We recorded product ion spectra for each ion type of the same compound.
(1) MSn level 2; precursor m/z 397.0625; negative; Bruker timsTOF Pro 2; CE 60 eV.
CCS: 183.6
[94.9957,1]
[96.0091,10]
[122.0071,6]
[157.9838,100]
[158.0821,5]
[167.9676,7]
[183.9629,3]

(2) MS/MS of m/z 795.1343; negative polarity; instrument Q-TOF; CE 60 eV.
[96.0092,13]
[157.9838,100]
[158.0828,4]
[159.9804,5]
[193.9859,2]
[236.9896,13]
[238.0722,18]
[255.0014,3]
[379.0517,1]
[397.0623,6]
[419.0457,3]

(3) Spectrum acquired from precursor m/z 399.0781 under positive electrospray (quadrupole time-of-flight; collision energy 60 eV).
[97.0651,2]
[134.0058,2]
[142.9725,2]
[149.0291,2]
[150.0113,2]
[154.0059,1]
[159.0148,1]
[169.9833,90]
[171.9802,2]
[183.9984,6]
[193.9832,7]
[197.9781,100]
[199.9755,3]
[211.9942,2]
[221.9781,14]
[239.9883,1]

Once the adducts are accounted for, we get 398.0698 from 397.0625 as [M-H]-, 398.0708 from 795.1343 as [2M-H]-, 398.0708 from 399.0781 as [M+H]+.
Formula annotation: C17H19ClN2O5S. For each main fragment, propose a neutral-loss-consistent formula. from the [2M-H]- precursor, 238.0722 C11H12NO5-; 158.0828 C7H12NO3-; 157.9838 C6H5ClNS-; 96.0092 C4H2NO2-. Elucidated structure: O=C(CC1Sc2ccc(Cl)cc2NC1=O)NCC1(C(=O)O)CCOCC1.
